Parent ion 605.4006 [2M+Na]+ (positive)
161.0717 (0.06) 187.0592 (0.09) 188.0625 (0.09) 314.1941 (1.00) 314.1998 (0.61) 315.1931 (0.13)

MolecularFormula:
C15H25N5O
Structure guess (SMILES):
CC(C)CC1(CNC(=O)NCc2nnc3n2CCC3)CC1
Structure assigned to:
3-{[1-(2-methylpropyl)cyclopropyl]methyl}-1-({5H,6H,7H-pyrrolo[2,1-c][1,2,4]triazol-3-yl}methyl)urea
MS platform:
Bruker timsTOF Pro 2
Energy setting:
20/40/60 eV combined
Collision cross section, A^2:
252.5
